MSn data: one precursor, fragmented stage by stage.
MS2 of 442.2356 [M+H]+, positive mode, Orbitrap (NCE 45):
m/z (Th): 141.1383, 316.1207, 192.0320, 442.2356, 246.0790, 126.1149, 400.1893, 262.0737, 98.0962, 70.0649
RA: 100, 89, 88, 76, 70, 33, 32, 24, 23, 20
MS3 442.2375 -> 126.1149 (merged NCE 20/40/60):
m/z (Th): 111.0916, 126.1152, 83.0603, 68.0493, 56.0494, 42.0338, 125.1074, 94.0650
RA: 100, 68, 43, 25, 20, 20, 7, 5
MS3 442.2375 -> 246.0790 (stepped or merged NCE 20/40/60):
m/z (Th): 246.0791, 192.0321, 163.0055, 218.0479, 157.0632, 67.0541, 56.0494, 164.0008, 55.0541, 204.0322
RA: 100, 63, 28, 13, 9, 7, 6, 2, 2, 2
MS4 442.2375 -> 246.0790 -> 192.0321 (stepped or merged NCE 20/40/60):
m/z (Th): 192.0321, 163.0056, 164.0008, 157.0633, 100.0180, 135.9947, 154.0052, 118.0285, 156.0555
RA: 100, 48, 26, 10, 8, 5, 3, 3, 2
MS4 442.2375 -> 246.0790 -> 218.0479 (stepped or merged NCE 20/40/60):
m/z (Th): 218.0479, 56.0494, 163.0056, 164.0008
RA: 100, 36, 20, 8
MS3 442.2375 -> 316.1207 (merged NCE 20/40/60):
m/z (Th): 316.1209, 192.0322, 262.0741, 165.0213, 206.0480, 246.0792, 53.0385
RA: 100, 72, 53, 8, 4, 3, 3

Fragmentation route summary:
C24H33ClN5O+ -(C17H19ClN3O)-> C7H14N2+
C24H33ClN5O+ -(C11H20N2O)-> C13H13ClN3+ -(C4H6)-> C9H7ClN3+
C24H33ClN5O+ -(C11H20N2O)-> C13H13ClN3+ -(C2H4)-> C11H9ClN3+
C24H33ClN5O+ -(C7H14N2)-> C17H19ClN3O+
FORMULA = C24H32ClN5O
SMILES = CC(C)N1CCN(CC#CCOC2CCN(c3ncnc4ccc(Cl)cc34)CC2)CC1
